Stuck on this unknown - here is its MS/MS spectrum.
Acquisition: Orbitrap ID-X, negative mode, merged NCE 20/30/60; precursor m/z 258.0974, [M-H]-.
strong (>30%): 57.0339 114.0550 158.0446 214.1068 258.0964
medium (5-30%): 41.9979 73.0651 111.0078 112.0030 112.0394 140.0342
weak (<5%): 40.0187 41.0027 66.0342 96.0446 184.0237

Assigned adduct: [M-H]-. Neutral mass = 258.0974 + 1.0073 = 259.1047 Da.
Of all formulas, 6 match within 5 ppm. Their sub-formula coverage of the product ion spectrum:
C12H18FNO2S +1.7 ppm, 48%
C9H19F2NO3S -2.7 ppm, 81%
C11H17NO6 -3.5 ppm, 100%
No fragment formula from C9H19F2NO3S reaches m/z 140.0342, yet C11H17NO6 explains it as C6H6NO3-.
Best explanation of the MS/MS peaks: C11H17NO6 (-3.5 ppm, RDBE 4).
My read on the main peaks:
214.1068 C10H16NO4-, loss of carbon dioxide (CO2)
158.0446 C6H8NO4-, loss of a Boc group, as isobutene + CO2 (C5H8O2)
140.0342 C6H6NO3-, loss of C5H10O3
114.0550 C5H8NO2-, loss of C6H8O4
111.0078 C5H3O3-, loss of C6H13NO3
57.0339 C3H5O-, loss of C8H11NO5
41.9979 CNO-, loss of C10H16O5; cyanate
Cleaved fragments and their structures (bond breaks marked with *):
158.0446 *N1CCC(C(=O)O)C1C(=O)O
Identified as CC(C)(C)OC(=O)N1CCC(C(=O)O)C1C(=O)O (molecular formula C11H17NO6).
